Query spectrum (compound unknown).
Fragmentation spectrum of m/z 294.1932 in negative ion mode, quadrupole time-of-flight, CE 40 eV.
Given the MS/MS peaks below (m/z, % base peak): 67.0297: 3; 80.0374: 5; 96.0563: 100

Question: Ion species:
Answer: [M-H]-
Question: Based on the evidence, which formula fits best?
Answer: C14H25N5O2
Question: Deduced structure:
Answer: CC(C)C(CNC(=O)NCc1cc[nH]n1)N1CCOCC1
Question: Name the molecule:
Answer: 1-[3-methyl-2-(morpholin-4-yl)butyl]-3-[(1H-pyrazol-3-yl)methyl]urea
